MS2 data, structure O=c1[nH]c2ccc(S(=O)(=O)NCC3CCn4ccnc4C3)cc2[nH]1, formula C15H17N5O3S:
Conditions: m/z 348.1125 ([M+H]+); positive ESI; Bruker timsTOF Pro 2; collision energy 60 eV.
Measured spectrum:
[81.046, 4%]|[83.061, 4%]|[105.045, 13%]|[107.061, 7%]|[119.061, 7%]|[121.077, 100%]|[133.041, 16%]|[133.077, 3%]|[135.093, 18%]|[149.036, 5%]|[150.104, 2%]|[152.119, 8%]
Collision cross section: 181.1
